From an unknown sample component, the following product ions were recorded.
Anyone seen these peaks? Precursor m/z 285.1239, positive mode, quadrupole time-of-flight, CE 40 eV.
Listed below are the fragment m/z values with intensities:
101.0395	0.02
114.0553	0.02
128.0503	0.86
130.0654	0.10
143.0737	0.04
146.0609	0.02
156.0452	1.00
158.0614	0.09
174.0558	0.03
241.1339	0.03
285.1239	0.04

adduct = [M+H]+
formula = C16H16N2O3
name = 2-[1-(isoquinoline-4-carbonyl)pyrrolidin-2-yl]acetic acid
smiles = O=C(O)CC1CCCN1C(=O)c1cncc2ccccc12
